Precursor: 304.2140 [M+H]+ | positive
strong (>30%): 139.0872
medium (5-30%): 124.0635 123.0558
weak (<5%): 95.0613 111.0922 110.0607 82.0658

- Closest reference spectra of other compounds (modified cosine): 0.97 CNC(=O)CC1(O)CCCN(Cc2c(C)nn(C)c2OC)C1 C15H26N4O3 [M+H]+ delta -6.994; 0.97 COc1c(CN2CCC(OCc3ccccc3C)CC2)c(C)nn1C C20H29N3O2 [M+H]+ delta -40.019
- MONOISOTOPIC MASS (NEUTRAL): 303.2059
- Which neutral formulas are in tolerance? C16H25N5O (+2.7 ppm), C14H30N3O2P (-2.8 ppm), C15H30ClN3O (-3.4 ppm), C15H29NO5 (+7.1 ppm); 8 CHNOPSFCl formulas within 10 ppm
- Molecular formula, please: C16H25N5O
- Exercise: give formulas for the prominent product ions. 139.0872 C7H11N2O+, 123.0558 C6H7N2O+
- Precursor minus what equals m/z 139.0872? C9H15N3
- Substructures: methoxy; tertiary amine; piperidine; pyrazole
- Structure, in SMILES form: COc1c(CN2CCCC(n3cc(C)cn3)C2)c(C)nn1C
- Instrument: Bruker timsTOF Pro 2
- Energy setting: 40 eV
- CCS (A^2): 173.1
